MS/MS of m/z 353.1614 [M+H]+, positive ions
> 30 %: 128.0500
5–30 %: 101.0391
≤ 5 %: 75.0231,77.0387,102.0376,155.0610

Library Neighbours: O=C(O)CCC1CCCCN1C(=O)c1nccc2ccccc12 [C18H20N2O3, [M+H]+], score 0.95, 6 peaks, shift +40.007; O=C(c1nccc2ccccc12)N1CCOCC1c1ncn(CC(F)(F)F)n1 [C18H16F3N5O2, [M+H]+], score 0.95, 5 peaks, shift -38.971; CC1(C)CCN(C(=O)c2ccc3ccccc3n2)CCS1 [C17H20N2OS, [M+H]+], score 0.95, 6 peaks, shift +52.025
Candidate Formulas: C12H25F4N2O3P (+0.7 ppm), C19H20N4O3 (+1.7 ppm), C11H21F5N4O3 (+2.1 ppm), C14H26F2N4S2 (-7.3 ppm), C10H23F3N4O6 (-8.1 ppm); 60 CHNOPSFCl formulas within 10 ppm
Formula: C19H20N4O3
Diagnostic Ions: 77.0387 = phenyl
Rdbe: 12
Smiles: CC(C)c1nnc(C2CN(C(=O)c3nccc4ccccc34)CCO2)o1
Name: 1-{2-[5-(propan-2-yl)-1,3,4-oxadiazol-2-yl]morpholine-4-carbonyl}isoquinoline
Instrument: Bruker timsTOF Pro 2
Collision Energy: 60 eV
Ccs: 183.0
